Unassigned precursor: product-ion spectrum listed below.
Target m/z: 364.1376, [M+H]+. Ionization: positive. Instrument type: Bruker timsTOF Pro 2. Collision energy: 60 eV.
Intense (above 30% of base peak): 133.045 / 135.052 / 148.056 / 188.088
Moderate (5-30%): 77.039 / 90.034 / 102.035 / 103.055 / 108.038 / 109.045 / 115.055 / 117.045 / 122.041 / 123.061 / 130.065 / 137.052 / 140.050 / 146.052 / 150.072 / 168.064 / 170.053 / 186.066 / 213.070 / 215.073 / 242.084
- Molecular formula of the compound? C20H15F2N5
- In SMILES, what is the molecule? Fc1ccccc1-c1nnc2ccc(N3CCc4c(F)cccc4C3)nn12
- Identify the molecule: 5-fluoro-2-[3-(2-fluorophenyl)-[1,2,4]triazolo[4,3-b]pyridazin-6-yl]-1,2,3,4-tetrahydroisoquinoline
